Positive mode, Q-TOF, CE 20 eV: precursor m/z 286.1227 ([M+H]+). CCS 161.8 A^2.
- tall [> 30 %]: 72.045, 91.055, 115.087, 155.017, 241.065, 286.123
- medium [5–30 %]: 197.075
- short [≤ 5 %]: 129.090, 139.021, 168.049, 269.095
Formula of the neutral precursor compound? C12H19N3O3S
Composition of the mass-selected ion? C12H20N3O3S+
Major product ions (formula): 241.065 C10H13N2O3S+; 197.075 C9H13N2OS+; 155.017 C7H7O2S+; 139.021 C7H7OS+; 115.087 C5H11N2O+; 91.055 C7H7+; 72.045 C3H6NO+
Library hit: 3,3-dimethyl-1-[2-(2-methylbenzenesulfonamido)ethyl]urea
Canonical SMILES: Cc1ccccc1S(=O)(=O)NCCNC(=O)N(C)C
